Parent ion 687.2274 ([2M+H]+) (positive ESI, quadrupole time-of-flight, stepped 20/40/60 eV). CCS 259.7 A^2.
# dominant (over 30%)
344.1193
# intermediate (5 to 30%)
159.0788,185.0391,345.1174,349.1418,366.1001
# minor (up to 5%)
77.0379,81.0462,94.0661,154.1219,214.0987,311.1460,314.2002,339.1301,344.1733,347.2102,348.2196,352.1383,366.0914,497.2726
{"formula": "C16H17N5O2S", "smiles": "O=S(=O)(Nc1cc(-c2ccccc2)n[nH]1)c1cnn(C2CCC2)c1", "name": "1-cyclobutyl-N-(3-phenyl-1H-pyrazol-5-yl)-1H-pyrazole-4-sulfonamide"}
